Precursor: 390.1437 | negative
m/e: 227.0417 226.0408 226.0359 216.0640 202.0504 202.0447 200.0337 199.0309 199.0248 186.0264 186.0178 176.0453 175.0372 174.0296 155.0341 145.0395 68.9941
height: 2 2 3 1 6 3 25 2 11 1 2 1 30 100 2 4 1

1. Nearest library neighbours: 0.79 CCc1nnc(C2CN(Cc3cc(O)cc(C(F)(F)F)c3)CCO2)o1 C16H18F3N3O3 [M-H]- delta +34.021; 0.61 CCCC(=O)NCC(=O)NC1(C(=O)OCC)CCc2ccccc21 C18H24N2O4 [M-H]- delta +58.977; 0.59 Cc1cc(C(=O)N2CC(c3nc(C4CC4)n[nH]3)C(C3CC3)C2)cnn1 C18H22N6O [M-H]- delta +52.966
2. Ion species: [M-H]-
3. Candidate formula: C20H20F3N3O2
4. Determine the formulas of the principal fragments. 202.0504 C9H7F3NO-, 200.0337 C9H5F3NO-, 175.0372 C8H6F3O-, 145.0395 C8H5N2O-
5. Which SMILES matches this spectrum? CC(C)N(Cc1cc(O)cc(C(F)(F)F)c1)Cc1nnc(-c2ccccc2)o1
6. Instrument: Bruker timsTOF Pro 2
7. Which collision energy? 60 eV
8. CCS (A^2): 189.5
